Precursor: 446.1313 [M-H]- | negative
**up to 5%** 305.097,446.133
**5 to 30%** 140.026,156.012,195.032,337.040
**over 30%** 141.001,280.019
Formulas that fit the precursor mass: C22H26ClN3O3S (+0.5 ppm), C17H29ClF2NO6P (-0.7 ppm), C31H17N3O (+3.2 ppm), C17H26ClF4N3O2S (+3.4 ppm), C23H27ClNO4P (+4.4 ppm); 120 CHNOPSFCl formulas within 5 ppm
Formula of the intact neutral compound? C22H26ClN3O3S
What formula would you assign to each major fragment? 305.097 C15H17N2O3S-; 195.032 C9H8ClN2O-
Q: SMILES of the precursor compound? Cc1cc(Cl)ccc1N(CC(=O)NN=C1CCCCCC1)S(=O)(=O)c1ccccc1
MS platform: Orbitrap ID-X
CE: NCE 20
